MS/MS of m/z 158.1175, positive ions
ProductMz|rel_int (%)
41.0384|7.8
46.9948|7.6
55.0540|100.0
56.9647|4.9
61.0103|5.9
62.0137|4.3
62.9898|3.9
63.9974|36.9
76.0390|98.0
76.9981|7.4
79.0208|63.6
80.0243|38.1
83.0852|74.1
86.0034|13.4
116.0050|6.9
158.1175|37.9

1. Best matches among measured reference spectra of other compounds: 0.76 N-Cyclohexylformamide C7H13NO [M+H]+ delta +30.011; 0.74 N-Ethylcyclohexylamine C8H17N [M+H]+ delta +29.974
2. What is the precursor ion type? [M+H]+
3. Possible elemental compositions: C8H15NO2 (-0.4 ppm)
4. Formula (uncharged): C8H15NO2
5. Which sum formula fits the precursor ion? C8H16NO2+
6. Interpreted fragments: 83.0852 C6H11+, 76.0390 C2H6NO2+, 55.0540 C4H7+
7. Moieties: carboxylic acid, secondary amine
8. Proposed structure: O=C(O)CNC1CCCCC1
9. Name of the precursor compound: N-cyclohexylglycine
10. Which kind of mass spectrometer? Orbitrap ID-X, MSn scans merged into one pseudo-MS2
11. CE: stepped or merged NCE 20/30/40/60
